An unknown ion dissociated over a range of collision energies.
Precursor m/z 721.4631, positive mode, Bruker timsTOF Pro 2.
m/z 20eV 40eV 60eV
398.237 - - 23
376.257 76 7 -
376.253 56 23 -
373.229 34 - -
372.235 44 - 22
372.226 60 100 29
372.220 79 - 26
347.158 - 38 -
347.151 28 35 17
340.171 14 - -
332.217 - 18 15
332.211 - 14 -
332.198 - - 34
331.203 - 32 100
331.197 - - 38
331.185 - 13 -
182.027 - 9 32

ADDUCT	[2M+Na]+
FRAGMENTS	372.226 C19H31N3NaO3+
FORMULA	C19H31N3O3
SMILES	CC(C)C1CC(CC(=O)Nc2cc(C3CCCOC3)nn2C)CCO1
